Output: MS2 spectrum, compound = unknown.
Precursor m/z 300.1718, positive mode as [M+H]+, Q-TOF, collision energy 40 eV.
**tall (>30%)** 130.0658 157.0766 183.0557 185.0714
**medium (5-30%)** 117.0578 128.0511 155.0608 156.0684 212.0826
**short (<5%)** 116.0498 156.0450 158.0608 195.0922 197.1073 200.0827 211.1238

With [M+H]+ as the ion type, we get M = 300.1718 - 1.0073 = 299.1645.
The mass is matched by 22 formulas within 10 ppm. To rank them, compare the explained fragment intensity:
C17H21N3O2 +3.8 ppm, 97%
C8H23FN7O2P +3.5 ppm, 94%
C9H25N5O4S +6.0 ppm, 82%
C10H18FN9O +9.0 ppm, 82%
C12H22ClN7 +6.7 ppm, 64%
Note: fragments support C17H21N3O2 best. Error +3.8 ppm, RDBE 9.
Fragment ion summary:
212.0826 C12H10N3O+, loss of C5H12O
185.0714 C11H9N2O+, loss of C6H13NO
183.0557 C11H7N2O+, loss of C6H15NO
157.0766 C10H9N2+, loss of C7H13NO2
156.0684 C10H8N2+, loss of C7H14NO2
155.0608 C10H7N2+, loss of C7H15NO2
128.0511 C9H6N+, loss of C8H16N2O2
Matched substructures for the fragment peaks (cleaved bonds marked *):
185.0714 *c1cnn(-c2ccccc2)c1COC
183.0557 *Cc1c(C(*)=O)cnn1-c1ccccc1
157.0766 *Cc1c(*)cnn1-c1ccccc1
156.0684 *Cc1c(*)cnn1-c1ccccc1
These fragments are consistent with 4-(2-ethylazetidine-1-carbonyl)-5-(methoxymethyl)-1-phenyl-1H-pyrazole, C17H21N3O2 (CCC1CCN1C(=O)c1cnn(-c2ccccc2)c1COC).
